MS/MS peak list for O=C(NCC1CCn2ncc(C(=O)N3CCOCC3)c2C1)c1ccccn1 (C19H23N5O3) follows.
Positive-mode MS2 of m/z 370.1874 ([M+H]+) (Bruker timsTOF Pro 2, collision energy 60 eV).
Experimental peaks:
TALL | 161.072 [C9H9N2O+]
MEDIUM | 78.035 [C5H4N+] 106.066 [C7H8N+] 133.077 [C8H9N2+] 179.082 [C9H11N2O2+] 204.078 [C10H10N3O2+] 211.099 [C12H11N4+] 265.110 [C15H13N4O+]
SHORT | 118.053 [C7H6N2+] 119.061 [C7H7N2+] 135.093 [C8H11N2+] 237.081 [C13H9N4O+]
Ion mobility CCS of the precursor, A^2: 185.7
